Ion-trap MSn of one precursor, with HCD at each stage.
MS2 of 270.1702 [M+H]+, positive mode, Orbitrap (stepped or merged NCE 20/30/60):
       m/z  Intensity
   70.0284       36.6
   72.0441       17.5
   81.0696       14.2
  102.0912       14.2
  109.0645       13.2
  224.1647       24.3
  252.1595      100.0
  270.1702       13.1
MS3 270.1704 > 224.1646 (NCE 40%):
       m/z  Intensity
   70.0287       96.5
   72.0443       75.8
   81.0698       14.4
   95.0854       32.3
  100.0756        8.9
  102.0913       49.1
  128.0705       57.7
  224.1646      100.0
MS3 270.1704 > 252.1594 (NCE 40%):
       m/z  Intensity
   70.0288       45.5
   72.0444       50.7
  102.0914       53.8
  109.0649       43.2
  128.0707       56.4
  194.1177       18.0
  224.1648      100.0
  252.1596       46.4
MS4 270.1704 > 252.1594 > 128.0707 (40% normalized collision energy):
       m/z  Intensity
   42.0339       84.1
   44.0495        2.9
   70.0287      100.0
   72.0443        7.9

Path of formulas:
C14H24NO4+ -(CH2O2)-> C13H22NO2+
C14H24NO4+ -(H2O)-> C14H22NO3+ -(C8H12O)-> C6H10NO2+
Which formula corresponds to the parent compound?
C14H23NO4
Structural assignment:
CC1COCCN1C(=O)CC1(CC(=O)O)CCCC1
